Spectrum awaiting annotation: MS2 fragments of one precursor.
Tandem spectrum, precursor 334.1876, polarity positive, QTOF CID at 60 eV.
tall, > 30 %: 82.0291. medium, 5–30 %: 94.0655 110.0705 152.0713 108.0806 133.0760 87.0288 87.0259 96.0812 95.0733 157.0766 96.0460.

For [M+H]+ the neutral molecule weighs 334.1876 - 1.0073 = 333.1803.
Accurate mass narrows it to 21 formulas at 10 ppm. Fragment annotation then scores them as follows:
C16H23N5O3 +0.7 ppm, 96%
C13H24FN5O4 -2.7 ppm, 95%
C14H22F3N5O +8.0 ppm, 94%
Candidate C16H23N5O3 preferred (+0.7 ppm, RDBE 8); candidates such as C13H24FN5O4 achieve the same coverage only with more heteroatom kinds.
Going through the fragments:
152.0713 C8H10NO2+, loss of C8H14N4O
133.0760 C8H9N2+, loss of C8H15N3O3
110.0705 C5H8N3+, loss of C11H16N2O3
108.0806 C7H10N+, loss of C9H14N4O3
96.0812 C6H10N+, loss of C10H14N4O3
94.0655 C6H8N+, loss of C10H16N4O3
82.0291 C4H4NO+, loss of C12H20N4O2
Suggested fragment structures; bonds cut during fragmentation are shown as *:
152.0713 *C(=O)c1c(C)noc1C(C)C
110.0705 *CC(*)c1cn(C)nn1
82.0291 *c1onc(C)c1*
Correct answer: n1(C)cc(C2CN(C(=O)c3c(C)noc3C(C)C)CC2OC)nn1 with formula C16H23N5O3
